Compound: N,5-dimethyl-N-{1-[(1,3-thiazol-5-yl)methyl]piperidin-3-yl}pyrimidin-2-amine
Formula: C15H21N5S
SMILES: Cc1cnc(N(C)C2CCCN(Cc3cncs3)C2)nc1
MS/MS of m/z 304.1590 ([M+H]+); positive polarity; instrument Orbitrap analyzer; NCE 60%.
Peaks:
# major (>30%)
98.0056 [C4H4NS+]
# moderate (5-30%)
148.0867 [C8H10N3+]	181.0795 [C9H13N2S+]
# minor (<5%)
162.1026 [C9H12N3+]
